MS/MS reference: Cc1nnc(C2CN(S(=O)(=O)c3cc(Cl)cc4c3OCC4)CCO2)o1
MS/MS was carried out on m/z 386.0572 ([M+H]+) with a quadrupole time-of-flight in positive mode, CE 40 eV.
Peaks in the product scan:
Product m/z	153.011	125.016	216.973	200.978	169.006	85.040	138.067
norm. int.	100	44	31	23	17	9	8
